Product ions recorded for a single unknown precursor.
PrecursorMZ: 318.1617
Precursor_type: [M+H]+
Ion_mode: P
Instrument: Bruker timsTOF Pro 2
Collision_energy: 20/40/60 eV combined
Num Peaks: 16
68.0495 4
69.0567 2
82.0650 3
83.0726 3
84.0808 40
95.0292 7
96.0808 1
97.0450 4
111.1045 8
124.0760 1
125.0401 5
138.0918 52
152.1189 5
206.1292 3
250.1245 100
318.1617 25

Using [M+H]+, the arithmetic 318.1617 - 1.0073 gives 317.1544 Da for M.
Tolerance 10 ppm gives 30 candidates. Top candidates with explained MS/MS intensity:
C17H20FN3O2 +1.5 ppm, 100%
C14H21F2N3O3 -2.1 ppm, 100%
C12H21ClFN7 +4.2 ppm, 100%
Equally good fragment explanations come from C17H20FN3O2 and C14H21F2N3O3. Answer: C17H20FN3O2, with +1.5 ppm error and RDBE 9.
Consistent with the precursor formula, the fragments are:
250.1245 C14H17FNO2+, loss of C3H4N2
138.0918 C8H12NO+, loss of C9H9FN2O
111.1045 C7H13N+, loss of C10H8FN2O2
95.0292 C6H4F+, loss of C11H17N3O2
84.0808 C5H10N+, loss of C12H11FN2O2
Product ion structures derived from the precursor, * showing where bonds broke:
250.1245 *CC1CCCN1C(=O)CCOc1ccc(F)cc1
138.0918 *CCC(=O)N1CCCC1C*
95.0292 *c1ccc(F)cc1
84.0808 *CC1CCCN1*
Structure: O=C(CCOc1ccc(F)cc1)N1CCCC1Cn1cccn1 (C17H20FN3O2).
